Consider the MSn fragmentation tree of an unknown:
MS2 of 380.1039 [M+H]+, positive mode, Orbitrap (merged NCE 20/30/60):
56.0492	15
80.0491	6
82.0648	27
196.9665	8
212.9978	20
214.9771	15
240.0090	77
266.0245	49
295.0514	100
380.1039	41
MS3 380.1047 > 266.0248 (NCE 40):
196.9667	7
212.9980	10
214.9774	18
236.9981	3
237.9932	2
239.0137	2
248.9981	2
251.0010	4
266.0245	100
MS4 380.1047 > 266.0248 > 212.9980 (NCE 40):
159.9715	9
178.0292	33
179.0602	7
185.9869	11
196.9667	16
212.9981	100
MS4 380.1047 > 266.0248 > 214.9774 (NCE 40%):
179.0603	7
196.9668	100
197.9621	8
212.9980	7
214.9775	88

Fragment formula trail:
C17H20Cl2N5O+ -(C5H10N2O)-> C12H10Cl2N3+ -(C3H3N)-> C9H7Cl2N2+
Elemental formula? C17H19Cl2N5O. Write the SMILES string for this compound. O=C(CN1CCN(c2cnc3cc(Cl)c(Cl)cc3n2)CC1)NC1CC1.
